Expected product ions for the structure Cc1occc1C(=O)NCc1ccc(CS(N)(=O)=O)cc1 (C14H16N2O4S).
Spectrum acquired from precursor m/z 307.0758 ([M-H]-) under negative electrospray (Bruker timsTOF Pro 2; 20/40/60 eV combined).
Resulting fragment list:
63.9631 7
78.9740 83
79.9820 24
118.0664 18
124.0408 9
182.0294 15
226.0879 29
307.0761 100
